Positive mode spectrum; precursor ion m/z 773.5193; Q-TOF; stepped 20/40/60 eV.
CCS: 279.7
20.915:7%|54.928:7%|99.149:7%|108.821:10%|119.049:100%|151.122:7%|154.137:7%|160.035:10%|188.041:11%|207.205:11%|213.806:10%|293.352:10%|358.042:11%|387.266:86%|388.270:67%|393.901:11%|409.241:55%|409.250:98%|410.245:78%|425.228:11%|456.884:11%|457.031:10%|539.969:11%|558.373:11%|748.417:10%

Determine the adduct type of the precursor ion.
[2M+H]+
Q: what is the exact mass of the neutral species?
386.2569
Suggest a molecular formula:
C23H34N2O3
Which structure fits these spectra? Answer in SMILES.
CCC(OC1CCCCC1)C(=O)NC1CCN(C(=O)c2ccc(C)cc2)CC1
